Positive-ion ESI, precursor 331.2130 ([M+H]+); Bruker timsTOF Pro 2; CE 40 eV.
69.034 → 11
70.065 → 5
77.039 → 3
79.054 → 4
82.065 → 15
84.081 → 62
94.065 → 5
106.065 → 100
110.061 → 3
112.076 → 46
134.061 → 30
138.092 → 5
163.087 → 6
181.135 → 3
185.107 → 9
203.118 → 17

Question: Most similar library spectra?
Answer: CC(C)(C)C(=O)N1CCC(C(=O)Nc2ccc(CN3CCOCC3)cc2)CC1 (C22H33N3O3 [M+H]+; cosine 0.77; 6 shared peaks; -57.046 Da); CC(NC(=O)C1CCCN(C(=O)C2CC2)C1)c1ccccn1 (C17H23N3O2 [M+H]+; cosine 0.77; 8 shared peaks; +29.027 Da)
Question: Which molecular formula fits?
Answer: C18H26N4O2
Question: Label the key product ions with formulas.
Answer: 203.118 C12H15N2O+; 134.061 C8H8NO+; 112.076 C6H10NO+; 106.065 C7H8N+; 84.081 C5H10N+
Question: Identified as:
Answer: N-{[1-(4,6-dimethylpyridine-2-carbonyl)azetidin-2-yl]methyl}-1-methylpyrrolidine-3-carboxamide
Question: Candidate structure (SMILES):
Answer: Cc1cc(C)nc(C(=O)N2CCC2CNC(=O)C2CCN(C)C2)c1
